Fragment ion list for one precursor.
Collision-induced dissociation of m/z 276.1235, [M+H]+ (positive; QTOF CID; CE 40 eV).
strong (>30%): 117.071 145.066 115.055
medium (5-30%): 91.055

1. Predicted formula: C15H17NO4
2. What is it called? 4-(2,3-dihydro-1H-indene-4-carbonyl)morpholine-2-carboxylic acid
3. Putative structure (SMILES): C1(C(=O)O)CN(C(=O)c2cccc3c2CCC3)CCO1
